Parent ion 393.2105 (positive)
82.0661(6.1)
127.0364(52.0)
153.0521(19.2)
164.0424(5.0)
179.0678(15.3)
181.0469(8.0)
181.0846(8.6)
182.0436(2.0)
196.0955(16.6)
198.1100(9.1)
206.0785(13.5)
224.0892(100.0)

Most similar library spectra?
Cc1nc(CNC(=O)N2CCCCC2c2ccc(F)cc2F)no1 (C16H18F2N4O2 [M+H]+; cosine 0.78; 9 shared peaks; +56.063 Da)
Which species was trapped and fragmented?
[M+H]+
Neutral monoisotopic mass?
392.2024
Proposed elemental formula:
C20H26F2N4O2
Annotated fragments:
224.0892 C12H12F2NO+; 206.0785 C12H10F2N+; 179.0678 C11H9F2+; 153.0521 C9H7F2+; 127.0364 C7H5F2+
Give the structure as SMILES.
CC(NC(=O)N1CCCC(c2ccc(F)c(F)c2)C1)c1nc(C(C)(C)C)no1
What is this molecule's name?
N-[1-(3-tert-butyl-1,2,4-oxadiazol-5-yl)ethyl]-3-(3,4-difluorophenyl)piperidine-1-carboxamide
MS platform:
Bruker timsTOF Pro 2
Collision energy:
40 eV
CCS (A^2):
194.8
